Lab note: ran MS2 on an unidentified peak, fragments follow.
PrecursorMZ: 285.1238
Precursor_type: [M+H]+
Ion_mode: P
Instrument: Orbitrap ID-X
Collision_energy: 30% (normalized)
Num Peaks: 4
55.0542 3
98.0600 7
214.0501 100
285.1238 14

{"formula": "C16H16N2O3", "smiles": "O=C(Nc1cccc(C(=O)N2CCCC2)c1)c1ccco1"}
